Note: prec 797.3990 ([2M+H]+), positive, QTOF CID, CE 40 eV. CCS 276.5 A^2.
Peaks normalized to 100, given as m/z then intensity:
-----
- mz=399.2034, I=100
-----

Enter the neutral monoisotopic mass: 398.1954. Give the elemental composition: C21H26N4O4.
